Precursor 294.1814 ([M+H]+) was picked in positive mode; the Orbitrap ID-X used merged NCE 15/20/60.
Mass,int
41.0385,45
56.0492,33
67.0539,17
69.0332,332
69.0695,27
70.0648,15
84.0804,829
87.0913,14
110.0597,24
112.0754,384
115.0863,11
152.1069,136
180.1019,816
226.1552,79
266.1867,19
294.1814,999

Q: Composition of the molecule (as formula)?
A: C15H23N3O3
Q: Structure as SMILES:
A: CC1C(=O)NCCN1C(=O)C1CCCN(C(=O)C2CC2)C1
